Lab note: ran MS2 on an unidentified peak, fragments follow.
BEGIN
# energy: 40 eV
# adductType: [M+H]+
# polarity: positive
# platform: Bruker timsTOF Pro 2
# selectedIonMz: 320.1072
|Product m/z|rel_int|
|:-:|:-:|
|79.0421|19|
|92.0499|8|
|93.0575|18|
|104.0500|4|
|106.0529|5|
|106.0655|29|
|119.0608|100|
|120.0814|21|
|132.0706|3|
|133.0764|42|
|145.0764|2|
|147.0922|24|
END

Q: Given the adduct [M+H]+, what is the neutral mass? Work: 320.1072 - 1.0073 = 319.0999 Da.
Accurate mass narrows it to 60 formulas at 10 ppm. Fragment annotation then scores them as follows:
C15H15ClFN5 -0.2 ppm, 100%
C10H12F3N7O2 -1.7 ppm, 100%
C13H11F2N7O +1.9 ppm, 100%
C15H17N3O3S +2.7 ppm, 100%
C13H19F2N3S2 +3.4 ppm, 100%
Both C15H17N3O3S and C15H15ClFN5 account for the product ions equally. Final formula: C15H17N3O3S (+2.7 ppm, RDBE 9).
Major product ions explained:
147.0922 C9H11N2+, loss of C6H7NO3S
133.0764 C8H9N2+, loss of C7H9NO3S
119.0608 C7H7N2+, loss of C8H11NO3S
106.0529 C6H6N2+, loss of C9H12NO3S
104.0500 C7H6N+, loss of C8H12N2O3S
93.0575 C6H7N+, loss of C9H11N2O3S
92.0499 C6H6N+, loss of C9H12N2O3S
79.0421 C5H5N+, loss of C10H13N2O3S
Each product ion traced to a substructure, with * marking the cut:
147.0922 *N(Cc1ccncc1)C1CC1
106.0529 *N(*)Cc1ccncc1
93.0575 *Cc1ccncc1
92.0499 *Cc1ccncc1
In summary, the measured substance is COc1ccc(S(=O)(=O)N(Cc2ccncc2)C2CC2)cn1, of composition C15H17N3O3S.
